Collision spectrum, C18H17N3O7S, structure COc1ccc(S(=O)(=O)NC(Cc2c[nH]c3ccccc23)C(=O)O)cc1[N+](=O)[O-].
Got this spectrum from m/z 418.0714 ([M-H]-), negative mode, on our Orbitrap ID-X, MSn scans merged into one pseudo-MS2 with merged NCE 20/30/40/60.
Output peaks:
**BIG PEAKS (above 30% of base peak)** 45.9931 [NO2-]	121.0290 [C7H5O2-]	122.0243 [C6H4NO2-]	152.0221	152.0347 [C7H6NO3-]	215.9957 [C7H6NO5S-]	231.0068 [C7H7N2O5S-]
**MID-SIZE PEAKS (5-30%)** 92.0264	93.0342	120.0213	142.0656	418.0693 [C18H16N3O7S-]
